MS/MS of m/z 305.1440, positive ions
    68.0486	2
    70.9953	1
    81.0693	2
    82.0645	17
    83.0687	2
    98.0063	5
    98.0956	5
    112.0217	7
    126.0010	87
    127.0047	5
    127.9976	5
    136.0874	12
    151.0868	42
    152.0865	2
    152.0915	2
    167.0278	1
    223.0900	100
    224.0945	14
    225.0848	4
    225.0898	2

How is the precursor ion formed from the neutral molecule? [M+H]+
What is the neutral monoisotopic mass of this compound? 304.1358
Possible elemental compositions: C16H26Cl2O (+2.1 ppm), C15H20N4OS (+3.1 ppm), C11H20N4O6 (-5.1 ppm); 32 CHNOPSFCl formulas within 10 ppm
Deduce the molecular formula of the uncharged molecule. C15H20N4OS
What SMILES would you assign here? Cc1cnn(CC2CCCCN2C(=O)c2scnc2C)c1
MS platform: Bruker timsTOF Pro 2
Energy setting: 40 eV
CCS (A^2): 170.7
